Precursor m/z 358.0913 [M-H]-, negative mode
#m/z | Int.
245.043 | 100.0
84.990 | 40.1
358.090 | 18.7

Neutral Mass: 359.0981
Candidate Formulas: C14H25Cl2FNO2P (+0.5 ppm), C16H16F3NO5 (+1.4 ppm), C17H12F3N5O (-2.3 ppm); 97 CHNOPSFCl formulas within 10 ppm
Formula: C16H16F3NO5
Fragments: 84.990 CF3O-
Rdbe: 8
Smiles: O=C(O)C1COCCN1C(=O)C1CC1c1ccccc1OC(F)(F)F
Instrument: Bruker timsTOF Pro 2
Collision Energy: 20/40/60 eV combined
Ccs: 186.4
